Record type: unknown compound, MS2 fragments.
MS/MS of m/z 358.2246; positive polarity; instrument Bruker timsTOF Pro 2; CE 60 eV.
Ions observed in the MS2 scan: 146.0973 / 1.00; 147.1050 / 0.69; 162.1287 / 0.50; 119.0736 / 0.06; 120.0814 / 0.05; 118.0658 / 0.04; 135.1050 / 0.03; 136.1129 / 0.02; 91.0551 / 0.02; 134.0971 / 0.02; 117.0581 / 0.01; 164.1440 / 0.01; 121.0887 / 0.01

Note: [M+H]+ assumed; M = 358.2246 - 1.0073 = 357.2173 Da.
Formula: C19H27N5O2, +2.4 ppm, RDBE 9 (one of 29 candidates at 10 ppm).
Can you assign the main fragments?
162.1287 C11H16N+, loss of C8H12N4O2
147.1050 C10H13N+, loss of C9H15N4O2
146.0973 C10H12N+, loss of C9H16N4O2
135.1050 C9H13N+, loss of C10H15N4O2
120.0814 C8H10N+, loss of C11H18N4O2
119.0736 C8H9N+, loss of C11H19N4O2
118.0658 C8H8N+, loss of C11H20N4O2
Identified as CCc1nc(C(C)C)ccc1CN1CC2COCC2(c2nnc(N)o2)C1 (molecular formula C19H27N5O2).
